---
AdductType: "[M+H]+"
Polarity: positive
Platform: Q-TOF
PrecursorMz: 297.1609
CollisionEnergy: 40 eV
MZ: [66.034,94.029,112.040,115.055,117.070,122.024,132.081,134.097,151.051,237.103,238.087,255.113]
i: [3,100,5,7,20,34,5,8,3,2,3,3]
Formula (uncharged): C18H20N2O2
What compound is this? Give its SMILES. CC(C)Oc1cccc(C(=O)N2CCc3ccccc3C2)n1
